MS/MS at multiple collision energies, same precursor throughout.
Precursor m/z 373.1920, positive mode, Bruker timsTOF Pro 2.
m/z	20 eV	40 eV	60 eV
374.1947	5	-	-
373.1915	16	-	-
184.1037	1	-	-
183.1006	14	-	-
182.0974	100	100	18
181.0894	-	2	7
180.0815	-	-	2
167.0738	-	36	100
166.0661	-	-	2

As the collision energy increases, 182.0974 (C13H12N+) gives way to 167.0738 (C12H9N+) as the dominant ion.
How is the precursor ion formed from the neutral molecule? [M+H]+. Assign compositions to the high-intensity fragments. 182.0974 C13H12N+; 167.0738 C12H9N+. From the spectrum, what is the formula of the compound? C24H24N2O2. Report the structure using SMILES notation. Cc1ccc(C(NC(=O)COc2ccc3c(c2)CCC3)c2ccccn2)cc1. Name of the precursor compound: 2-(2,3-dihydro-1H-inden-5-yloxy)-N-[(4-methylphenyl)(pyridin-2-yl)methyl]acetamide.
